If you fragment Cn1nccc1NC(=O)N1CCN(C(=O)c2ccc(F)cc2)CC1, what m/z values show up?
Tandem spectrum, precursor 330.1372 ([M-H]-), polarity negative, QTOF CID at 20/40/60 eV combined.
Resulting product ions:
s, above 30% of base peak: 207.0943 [C11H12FN2O-] 330.1374 [C16H17FN5O2-]. m, 5-30%: 95.0310 [C6H4F-] 138.0363 [C7H5FNO-].
CCS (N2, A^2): 183.6
